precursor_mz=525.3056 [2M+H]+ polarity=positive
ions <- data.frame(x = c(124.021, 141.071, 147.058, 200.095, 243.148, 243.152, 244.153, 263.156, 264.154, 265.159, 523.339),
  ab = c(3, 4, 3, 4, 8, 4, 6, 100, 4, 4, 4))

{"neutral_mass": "262.1481", "formula": "C15H19FN2O", "fragments": "243.148 C15H19N2O+", "groups": "amide, pyridine, pyrrolidine, aryl fluoride", "smiles": "O=C(c1ccncc1F)N1CCC2(CCCCC2)C1", "name": "2-(3-fluoropyridine-4-carbonyl)-2-azaspiro[4.5]decane", "instrument": "Bruker timsTOF Pro 2", "collision_energy": "stepped 20/40/60 eV"}
